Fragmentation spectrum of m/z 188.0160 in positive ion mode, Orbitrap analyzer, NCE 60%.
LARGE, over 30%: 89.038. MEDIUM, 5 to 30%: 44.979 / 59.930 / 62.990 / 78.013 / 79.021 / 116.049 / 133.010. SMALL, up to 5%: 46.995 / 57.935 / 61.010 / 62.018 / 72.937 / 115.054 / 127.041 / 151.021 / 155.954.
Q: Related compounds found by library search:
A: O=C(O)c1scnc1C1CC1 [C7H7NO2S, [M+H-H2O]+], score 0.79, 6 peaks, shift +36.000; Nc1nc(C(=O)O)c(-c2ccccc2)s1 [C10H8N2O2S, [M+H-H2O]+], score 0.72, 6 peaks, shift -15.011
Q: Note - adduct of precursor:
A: [M+H-H2O]+
Q: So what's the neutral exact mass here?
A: 205.0197
Q: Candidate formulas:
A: C5H8ClN5S (+1.9 ppm), C10H7NO2S (-2.2 ppm), C4H6F3NO5 (-2.5 ppm); 7 CHNOPSFCl formulas within 5 ppm
Q: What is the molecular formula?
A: C10H7NO2S
Q: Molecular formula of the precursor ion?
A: C10H6NOS+
Q: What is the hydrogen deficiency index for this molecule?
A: 8
Q: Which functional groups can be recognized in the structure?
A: carboxylic acid; benzene ring; thiazole
Q: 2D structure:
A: O=C(O)c1ncsc1-c1ccccc1
